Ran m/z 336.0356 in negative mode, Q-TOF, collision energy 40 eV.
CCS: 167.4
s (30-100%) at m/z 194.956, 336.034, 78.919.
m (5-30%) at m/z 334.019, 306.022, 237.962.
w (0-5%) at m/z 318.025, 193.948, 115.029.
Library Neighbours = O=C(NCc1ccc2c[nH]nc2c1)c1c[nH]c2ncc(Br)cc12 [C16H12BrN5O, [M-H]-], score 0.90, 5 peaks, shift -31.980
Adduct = [M-H]-
Formula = C14H16BrN3O2
Smiles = O=C(NCC1(CCO)CC1)c1cc(Br)cc2[nH]cnc12
